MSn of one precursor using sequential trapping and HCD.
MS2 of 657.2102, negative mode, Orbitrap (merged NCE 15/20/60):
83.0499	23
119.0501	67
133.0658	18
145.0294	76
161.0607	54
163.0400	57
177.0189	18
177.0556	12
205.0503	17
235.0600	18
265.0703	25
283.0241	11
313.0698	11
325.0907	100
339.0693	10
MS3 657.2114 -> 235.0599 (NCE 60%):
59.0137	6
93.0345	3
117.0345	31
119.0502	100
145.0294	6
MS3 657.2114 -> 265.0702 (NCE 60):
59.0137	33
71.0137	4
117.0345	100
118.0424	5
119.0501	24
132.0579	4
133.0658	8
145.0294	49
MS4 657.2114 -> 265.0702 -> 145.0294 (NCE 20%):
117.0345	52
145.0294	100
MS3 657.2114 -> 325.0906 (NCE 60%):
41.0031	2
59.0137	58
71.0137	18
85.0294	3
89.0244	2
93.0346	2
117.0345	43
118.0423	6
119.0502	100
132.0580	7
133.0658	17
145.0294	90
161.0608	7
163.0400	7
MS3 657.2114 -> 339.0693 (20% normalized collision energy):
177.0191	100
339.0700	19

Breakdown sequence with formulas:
C34H38ClO11- -(C22H27ClO6)-> C12H11O5-
C34H38ClO11- -(C21H25ClO5)-> C13H13O6- -(C4H8O4)-> C9H5O2-
C34H38ClO11- -(C19H21ClO3)-> C15H17O8-
Adduct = [M+Cl]-
Formula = C34H38O11
Class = Linear diarylheptanoids
Smiles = O=C(CCc1ccc(O)cc1)CC(CCc1ccc(O)cc1)OC1OC(COC(=O)C=Cc2ccc(O)cc2)C(O)C(O)C1O
